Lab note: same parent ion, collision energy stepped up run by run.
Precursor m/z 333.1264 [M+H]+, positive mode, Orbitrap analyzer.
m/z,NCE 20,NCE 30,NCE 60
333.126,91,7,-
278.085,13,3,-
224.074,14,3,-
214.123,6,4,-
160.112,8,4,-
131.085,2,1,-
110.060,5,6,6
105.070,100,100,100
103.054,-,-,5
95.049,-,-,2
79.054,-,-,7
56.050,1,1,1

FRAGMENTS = 224.074 C11H14NO2S+; 105.070 C8H9+
FORMULA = C17H20N2O3S
SMILES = c1(C)cc(OC2CN(S(=O)(=O)CCc3ccccc3)C2)ccn1
NAME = 2-methyl-4-{[1-(2-phenylethanesulfonyl)azetidin-3-yl]oxy}pyridine
